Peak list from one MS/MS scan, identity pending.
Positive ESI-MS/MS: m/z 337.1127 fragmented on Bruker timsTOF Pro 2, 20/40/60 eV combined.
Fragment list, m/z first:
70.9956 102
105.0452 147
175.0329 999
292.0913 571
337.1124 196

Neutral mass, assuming [M+H]+: 337.1127 - 1.0073 = 336.1054 Da.
formula_candidates=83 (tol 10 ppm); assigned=C18H16N4OS; error=+2.8 ppm; rdbe=13
Fragment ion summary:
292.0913 C17H14N3S+, loss of formamide (or NH3 + CO) (CH3NO)
175.0329 C9H7N2S+, loss of C9H10N2O
The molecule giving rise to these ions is NC(=O)C1Cc2ccccc2N1Cc1csc(-c2ccccn2)n1 (C18H16N4OS).
